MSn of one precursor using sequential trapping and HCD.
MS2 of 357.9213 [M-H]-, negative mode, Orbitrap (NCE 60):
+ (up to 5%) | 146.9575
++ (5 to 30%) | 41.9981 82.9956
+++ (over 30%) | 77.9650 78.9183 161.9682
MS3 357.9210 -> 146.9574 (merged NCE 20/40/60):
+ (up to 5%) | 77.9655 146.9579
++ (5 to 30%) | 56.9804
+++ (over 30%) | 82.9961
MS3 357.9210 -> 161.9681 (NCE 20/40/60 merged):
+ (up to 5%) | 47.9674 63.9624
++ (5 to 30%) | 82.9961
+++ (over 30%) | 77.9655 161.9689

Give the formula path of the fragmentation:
C12H9BrNO3S2- -(C8H6BrNO)-> C4H3O2S2-
C12H9BrNO3S2- -(C8H5BrO)-> C4H4NO2S2-
formula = C12H10BrNO3S2
smiles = O=C(Cc1ccc(Br)cc1)NS(=O)(=O)c1cccs1
